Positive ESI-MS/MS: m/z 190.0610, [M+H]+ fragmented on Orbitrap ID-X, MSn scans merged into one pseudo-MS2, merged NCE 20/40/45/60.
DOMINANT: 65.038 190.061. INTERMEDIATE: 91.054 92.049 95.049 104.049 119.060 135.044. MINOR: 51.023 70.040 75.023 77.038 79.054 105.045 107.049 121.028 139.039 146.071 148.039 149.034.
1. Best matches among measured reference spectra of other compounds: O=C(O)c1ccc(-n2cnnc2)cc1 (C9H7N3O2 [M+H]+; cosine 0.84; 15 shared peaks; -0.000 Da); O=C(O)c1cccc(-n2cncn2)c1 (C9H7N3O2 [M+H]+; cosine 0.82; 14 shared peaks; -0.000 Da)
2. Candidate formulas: C9H7N3O2 (-0.5 ppm), C6H11ClF3N (+2.7 ppm)
3. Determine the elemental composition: C9H7N3O2
4. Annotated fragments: 107.049 C7H7O+; 95.049 C6H7O+; 77.038 C6H5+; 70.040 C2H4N3+
5. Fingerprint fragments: 77.038 = phenyl
6. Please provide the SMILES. c1cc(-n2cncn2)ccc1C(=O)O
